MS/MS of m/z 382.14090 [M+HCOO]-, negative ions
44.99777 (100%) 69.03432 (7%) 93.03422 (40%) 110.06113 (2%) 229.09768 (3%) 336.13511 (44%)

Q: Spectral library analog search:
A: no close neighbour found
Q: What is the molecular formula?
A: C19H19N3O3
Q: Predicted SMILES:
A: O=C(Cc1c(C)noc1C)NCc1cccnc1Oc1ccccc1
Q: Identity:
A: 2-(3,5-DIMETHYL-1,2-OXAZOL-4-YL)-N-[(2-PHENOXYPYRIDIN-3-YL)METHYL]ACETAMIDE
Q: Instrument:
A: Orbitrap ID-X
Q: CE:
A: merged NCE 15/20/60
